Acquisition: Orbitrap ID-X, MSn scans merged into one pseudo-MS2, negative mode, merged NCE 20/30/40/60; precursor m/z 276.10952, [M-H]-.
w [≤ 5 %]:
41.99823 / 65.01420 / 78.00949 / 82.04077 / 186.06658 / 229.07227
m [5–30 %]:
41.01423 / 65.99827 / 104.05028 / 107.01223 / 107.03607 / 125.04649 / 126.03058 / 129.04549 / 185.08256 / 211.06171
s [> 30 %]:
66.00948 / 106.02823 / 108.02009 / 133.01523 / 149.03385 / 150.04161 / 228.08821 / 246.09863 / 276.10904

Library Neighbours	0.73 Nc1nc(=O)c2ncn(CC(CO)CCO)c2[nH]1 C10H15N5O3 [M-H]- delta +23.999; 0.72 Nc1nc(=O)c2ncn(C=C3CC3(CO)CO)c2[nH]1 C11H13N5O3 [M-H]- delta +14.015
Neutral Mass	277.1175
Candidate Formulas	C9H19ClF3N3O (-0.3 ppm), C7H16ClN9O (+0.6 ppm), C12H15N5O3 (-2.5 ppm), C12H18ClF2N3 (+3.8 ppm); 9 CHNOPSFCl formulas within 5 ppm
Formula	C12H15N5O3
Diagnostic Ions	41.99823 = cyanate
Groups	alcohol; imidazole; pyrimidine
Name	Entecavir
Smiles	c1(N)nc(=O)c2ncn(C3CC(O)C(CO)C3=C)c2[nH]1
